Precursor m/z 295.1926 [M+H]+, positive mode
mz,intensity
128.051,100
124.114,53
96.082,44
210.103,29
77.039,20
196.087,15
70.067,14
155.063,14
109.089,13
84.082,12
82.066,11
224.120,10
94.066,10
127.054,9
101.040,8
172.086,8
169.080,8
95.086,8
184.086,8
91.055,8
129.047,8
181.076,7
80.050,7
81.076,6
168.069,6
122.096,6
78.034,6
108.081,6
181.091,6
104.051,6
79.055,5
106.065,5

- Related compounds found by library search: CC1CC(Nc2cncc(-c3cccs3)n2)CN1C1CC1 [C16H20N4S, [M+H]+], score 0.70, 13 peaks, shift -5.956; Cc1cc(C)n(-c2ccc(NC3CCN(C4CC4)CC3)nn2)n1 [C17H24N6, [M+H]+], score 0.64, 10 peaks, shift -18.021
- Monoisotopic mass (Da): 294.1844
- Which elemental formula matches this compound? C18H22N4
- Going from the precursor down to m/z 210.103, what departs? C5H11N
- Signature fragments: 84.082 = tetrahydropyridinium (piperidine type), 77.039 = phenyl
- Groups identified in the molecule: tertiary amine, benzene ring, piperidine, pyrimidine
- What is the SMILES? c1ccc(-c2cc(NC3CCN(C4CC4)CC3)ncn2)cc1
- Instrument: Bruker timsTOF Pro 2
- Collision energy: 60 eV
- Collision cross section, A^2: 173.4
